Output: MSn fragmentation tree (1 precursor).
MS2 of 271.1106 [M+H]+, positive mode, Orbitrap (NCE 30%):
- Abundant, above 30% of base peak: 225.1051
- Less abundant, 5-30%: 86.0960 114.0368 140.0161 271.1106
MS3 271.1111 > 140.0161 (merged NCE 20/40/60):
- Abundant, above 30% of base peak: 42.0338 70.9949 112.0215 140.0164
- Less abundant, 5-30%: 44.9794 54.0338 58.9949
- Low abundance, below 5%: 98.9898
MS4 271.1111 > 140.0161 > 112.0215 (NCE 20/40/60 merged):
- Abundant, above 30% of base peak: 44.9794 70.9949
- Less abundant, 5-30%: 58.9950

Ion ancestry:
C12H19N2O3S+ -(C6H13NO2)-> C6H6NOS+ -(CO)-> C5H6NS+
FORMULA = C12H18N2O3S
SMILES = CCC(C)C(NC(=O)c1sc(C)nc1C)C(=O)O
